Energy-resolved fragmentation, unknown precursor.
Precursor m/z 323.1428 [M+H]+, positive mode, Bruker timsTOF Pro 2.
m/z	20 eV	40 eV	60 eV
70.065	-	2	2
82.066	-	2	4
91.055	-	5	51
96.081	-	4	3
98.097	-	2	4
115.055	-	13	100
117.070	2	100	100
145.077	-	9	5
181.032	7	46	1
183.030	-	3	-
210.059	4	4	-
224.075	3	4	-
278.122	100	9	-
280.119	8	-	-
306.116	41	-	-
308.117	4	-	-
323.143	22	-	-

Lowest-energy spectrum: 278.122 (C15H20NO2S+) on top. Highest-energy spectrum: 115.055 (C9H7+) on top.
fragments	306.116 C16H20NO3S+; 278.122 C15H20NO2S+; 181.032 C9H9O2S+; 117.070 C9H9+; 115.055 C9H7+; 91.055 C7H7+
formula	C16H22N2O3S
smiles	CC1CCC(C(N)=O)CN1S(=O)(=O)c1ccc2c(c1)CCC2
